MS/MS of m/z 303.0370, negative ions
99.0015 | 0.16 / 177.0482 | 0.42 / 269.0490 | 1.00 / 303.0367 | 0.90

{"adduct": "[M-H]-", "formula": "C13H12N4OS2", "smiles": "Cc1cc(C)c2c(N)c(C(=O)Nc3nccs3)sc2n1", "instrument": "Orbitrap ID-X", "collision_energy": "20% (normalized)"}
